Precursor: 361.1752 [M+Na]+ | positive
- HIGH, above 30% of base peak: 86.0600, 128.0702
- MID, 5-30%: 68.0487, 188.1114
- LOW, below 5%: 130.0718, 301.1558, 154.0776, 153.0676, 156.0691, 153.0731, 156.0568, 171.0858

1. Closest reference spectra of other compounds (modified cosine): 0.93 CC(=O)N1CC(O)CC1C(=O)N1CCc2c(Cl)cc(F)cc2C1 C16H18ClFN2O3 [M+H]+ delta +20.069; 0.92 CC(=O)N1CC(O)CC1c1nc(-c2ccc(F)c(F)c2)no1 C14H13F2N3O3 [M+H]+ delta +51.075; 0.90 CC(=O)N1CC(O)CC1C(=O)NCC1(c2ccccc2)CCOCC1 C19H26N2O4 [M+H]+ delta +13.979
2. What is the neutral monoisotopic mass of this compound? 338.1855
3. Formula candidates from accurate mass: C15H31FN2OS2 (-0.6 ppm), C18H22N6O (+1.4 ppm), C14H28ClFN4O2 (-7.4 ppm), C11H27N6O4P (+8.4 ppm), C17H29F3OS (-9.3 ppm); 37 CHNOPSFCl formulas within 10 ppm
4. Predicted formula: C18H22N6O
5. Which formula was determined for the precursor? C18H22N6NaO+
6. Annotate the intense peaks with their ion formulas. 86.0600 C4H8NO+; 68.0487 C4H6N+
7. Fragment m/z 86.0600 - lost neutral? C14H14N5Na
8. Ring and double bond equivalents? 11
9. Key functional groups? nitrile; urea; benzene ring
10. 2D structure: CCc1nc2n(n1)CCCC2NC(=O)NC(C)c1cccc(C#N)c1
11. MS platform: Bruker timsTOF Pro 2
12. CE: 40 eV
13. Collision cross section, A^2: 185.2
